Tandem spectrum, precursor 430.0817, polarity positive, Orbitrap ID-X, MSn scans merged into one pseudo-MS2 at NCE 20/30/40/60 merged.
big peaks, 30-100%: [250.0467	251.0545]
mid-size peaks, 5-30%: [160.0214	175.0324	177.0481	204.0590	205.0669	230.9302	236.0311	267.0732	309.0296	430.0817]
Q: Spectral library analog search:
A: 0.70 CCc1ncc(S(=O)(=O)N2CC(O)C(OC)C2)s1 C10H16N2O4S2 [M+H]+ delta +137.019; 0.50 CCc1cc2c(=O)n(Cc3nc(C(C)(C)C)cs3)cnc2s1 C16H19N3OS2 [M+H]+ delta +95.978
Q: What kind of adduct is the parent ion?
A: [M+H]+
Q: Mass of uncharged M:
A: 429.0752
Q: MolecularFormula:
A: C19H19N5OS3
Q: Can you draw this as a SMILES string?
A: CSc1nc(NNC(=S)NC(=O)c2ccccc2)c2c3c(sc2n1)CCCC3
